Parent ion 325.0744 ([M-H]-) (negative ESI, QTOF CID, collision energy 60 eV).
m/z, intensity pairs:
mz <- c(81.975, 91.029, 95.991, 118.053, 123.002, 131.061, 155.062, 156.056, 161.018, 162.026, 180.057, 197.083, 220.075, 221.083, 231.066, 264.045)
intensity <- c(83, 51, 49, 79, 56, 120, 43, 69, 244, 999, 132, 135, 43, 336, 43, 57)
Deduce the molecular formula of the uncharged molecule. C14H13F3N4S. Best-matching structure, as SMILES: Cc1ccc2[nH]c(SCc3nccn3CC(F)(F)F)nc2c1. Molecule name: 5-methyl-2-({[1-(2,2,2-trifluoroethyl)-1H-imidazol-2-yl]methyl}sulfanyl)-1H-1,3-benzodiazole.
